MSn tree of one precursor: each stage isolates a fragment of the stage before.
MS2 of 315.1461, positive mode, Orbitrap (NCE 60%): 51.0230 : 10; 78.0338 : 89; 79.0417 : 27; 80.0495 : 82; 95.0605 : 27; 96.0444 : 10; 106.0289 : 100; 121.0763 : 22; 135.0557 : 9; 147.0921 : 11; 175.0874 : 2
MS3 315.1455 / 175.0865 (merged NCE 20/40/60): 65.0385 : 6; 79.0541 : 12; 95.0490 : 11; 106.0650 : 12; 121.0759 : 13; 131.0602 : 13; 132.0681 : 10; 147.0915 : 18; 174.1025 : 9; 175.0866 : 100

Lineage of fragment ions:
C16H19N4O3+, minus C6H8N2O2 gives C10H11N2O+
adduct	[M+H]+
formula	C16H18N4O3
smiles	Cn1cc(C2CC(C(=O)O)CN(C(=O)c3ccncc3)C2)cn1
